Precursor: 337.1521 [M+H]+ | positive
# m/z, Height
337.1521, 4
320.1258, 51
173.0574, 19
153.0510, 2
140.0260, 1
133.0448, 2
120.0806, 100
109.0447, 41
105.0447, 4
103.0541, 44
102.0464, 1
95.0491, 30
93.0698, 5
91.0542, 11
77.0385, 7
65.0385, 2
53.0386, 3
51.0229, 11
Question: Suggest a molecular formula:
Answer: C18H19F3N2O
Question: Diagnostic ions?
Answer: 91.0542 = benzyl/tropylium; 77.0385 = phenyl
Question: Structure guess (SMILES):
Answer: NC(CNC(=O)CC(c1ccccc1)C(F)(F)F)c1ccccc1
Question: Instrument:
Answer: Orbitrap ID-X, MSn scans merged into one pseudo-MS2
Question: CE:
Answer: merged NCE 15/20/40/60
